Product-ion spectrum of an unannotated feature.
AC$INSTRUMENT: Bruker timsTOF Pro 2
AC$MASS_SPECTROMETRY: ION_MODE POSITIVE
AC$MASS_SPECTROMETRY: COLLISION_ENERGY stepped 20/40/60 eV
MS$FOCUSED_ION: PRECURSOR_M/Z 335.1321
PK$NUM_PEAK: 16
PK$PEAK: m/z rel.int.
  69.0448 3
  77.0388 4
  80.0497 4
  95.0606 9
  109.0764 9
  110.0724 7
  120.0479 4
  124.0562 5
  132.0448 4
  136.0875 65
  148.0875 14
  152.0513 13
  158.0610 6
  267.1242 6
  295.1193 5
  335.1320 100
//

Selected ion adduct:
[M+H]+
What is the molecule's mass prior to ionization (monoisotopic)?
334.1241
What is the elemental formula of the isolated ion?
C16H17F2N4O2+
Are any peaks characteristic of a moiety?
77.0388 = phenyl
Give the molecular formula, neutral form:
C16H16F2N4O2
Any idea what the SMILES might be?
Cc1nccc(NC2CCN(c3ccccc3OC(F)F)C2=O)n1
